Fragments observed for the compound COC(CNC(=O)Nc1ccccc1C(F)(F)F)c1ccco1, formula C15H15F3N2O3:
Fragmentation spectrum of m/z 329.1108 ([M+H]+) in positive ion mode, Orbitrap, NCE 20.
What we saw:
strong (>30%): 110.060 [C6H8NO+] 297.085 [C14H12F3N2O2+]
medium (5-30%): 277.079 [C14H11F2N2O2+]
weak (<5%): 82.065 [C5H8N+]
